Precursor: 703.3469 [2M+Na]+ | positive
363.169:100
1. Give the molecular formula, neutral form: C20H24N2O3
2. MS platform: Bruker timsTOF Pro 2
3. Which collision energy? 60 eV
4. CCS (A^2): 269.5
